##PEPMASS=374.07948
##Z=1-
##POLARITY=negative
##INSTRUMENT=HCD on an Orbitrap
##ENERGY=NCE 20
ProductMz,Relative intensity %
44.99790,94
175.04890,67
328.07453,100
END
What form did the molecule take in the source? [M+HCOO]-. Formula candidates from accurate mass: C14H14F3N3OS (+0.9 ppm), C18H16ClNO3 (-1.8 ppm), C9H18ClFN5O3P (-2.1 ppm), C11H13ClFN7O2 (+2.9 ppm), C10H13FN7O3P (+3.4 ppm); 39 CHNOPSFCl formulas within 5 ppm. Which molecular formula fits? C14H14F3N3OS. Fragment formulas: 328.07453 C14H13F3N3OS-; 175.04890 C7H6F3N2-. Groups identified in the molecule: amide, thiophene, pyrazole, trifluoromethyl. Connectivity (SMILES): O=C(NCCn1nc(C(F)(F)F)cc1C1CC1)c1ccsc1.
